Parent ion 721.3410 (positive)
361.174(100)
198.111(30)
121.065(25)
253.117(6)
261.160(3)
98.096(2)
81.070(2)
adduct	[2M+H]+
formula	C17H23F3N2O3
precursor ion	C34H47F6N4O6+
rdbe	6
smiles	COc1ccc(CNC(=O)NC2CCCC(OCC(F)(F)F)C2)cc1
instrument	Bruker timsTOF Pro 2
collision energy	20/40/60 eV combined
ccs	266.2
